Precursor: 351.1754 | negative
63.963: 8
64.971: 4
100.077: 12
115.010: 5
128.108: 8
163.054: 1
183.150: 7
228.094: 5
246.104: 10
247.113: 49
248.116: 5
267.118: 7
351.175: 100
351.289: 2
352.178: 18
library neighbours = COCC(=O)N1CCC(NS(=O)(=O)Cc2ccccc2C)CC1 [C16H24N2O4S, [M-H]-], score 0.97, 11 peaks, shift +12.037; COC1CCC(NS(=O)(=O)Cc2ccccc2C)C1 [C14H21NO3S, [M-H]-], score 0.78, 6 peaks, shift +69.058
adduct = [M-H]-
formula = C18H28N2O3S
fragments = 267.118 C13H19N2O2S-; 246.104 C10H18N2O3S-; 128.108 C7H14NO-; 100.077 C5H10NO-; 63.963 O2S-
rdbe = 6
smiles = Cc1ccccc1CS(=O)(=O)NC1CCN(C(=O)CC(C)C)CC1
instrument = Bruker timsTOF Pro 2
collision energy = 20/40/60 eV combined
ccs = 191.1
